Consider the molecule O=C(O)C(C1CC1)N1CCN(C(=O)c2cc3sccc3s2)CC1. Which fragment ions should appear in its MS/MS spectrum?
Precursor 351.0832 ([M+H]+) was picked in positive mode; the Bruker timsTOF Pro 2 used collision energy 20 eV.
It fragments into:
large, above 30% of base peak: 166.9626 [C7H3OS2+], 351.0832 [C16H19N2O3S2+]
medium, 5-30%: 139.1237 [C8H15N2+], 253.0466 [C11H13N2OS2+], 305.0785 [C15H17N2OS2+]
small, below 5%: 210.0049 [C9H8NOS2+]
